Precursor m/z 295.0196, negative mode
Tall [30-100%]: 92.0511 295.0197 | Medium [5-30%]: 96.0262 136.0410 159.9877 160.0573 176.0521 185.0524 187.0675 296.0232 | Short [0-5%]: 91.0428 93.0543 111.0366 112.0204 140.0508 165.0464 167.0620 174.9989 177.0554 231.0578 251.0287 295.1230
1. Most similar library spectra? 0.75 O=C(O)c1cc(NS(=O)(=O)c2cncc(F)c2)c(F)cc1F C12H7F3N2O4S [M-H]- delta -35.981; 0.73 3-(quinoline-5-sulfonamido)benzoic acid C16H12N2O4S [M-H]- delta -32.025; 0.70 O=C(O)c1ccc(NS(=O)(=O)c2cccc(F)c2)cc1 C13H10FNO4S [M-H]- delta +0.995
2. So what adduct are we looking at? [M-H]-
3. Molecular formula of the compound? C12H9FN2O4S
4. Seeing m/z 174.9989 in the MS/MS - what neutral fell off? C7H4O2
5. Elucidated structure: O=C(O)c1cccc(NS(=O)(=O)c2cncc(F)c2)c1
6. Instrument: Bruker timsTOF Pro 2
7. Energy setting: stepped 20/40/60 eV
8. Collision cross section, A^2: 159.2
